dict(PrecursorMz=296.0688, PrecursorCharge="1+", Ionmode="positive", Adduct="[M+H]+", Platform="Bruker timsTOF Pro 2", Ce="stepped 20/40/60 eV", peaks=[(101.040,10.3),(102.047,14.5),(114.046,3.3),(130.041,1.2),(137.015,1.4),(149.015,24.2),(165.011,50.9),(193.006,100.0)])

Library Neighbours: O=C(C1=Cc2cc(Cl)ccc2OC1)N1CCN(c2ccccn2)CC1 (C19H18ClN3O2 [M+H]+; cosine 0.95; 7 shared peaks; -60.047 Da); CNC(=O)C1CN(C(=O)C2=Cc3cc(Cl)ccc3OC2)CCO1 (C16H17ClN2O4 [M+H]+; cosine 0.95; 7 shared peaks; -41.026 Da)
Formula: C14H14ClNO4
Precursor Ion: C14H15ClNO4+
Fragments: 193.006 C10H6ClO2+, 165.011 C9H6ClO+, 149.015 C9H6Cl+, 102.047 C8H6+, 101.040 C8H5+
Smiles: CC(C(=O)O)N(C)C(=O)C1=Cc2cc(Cl)ccc2OC1
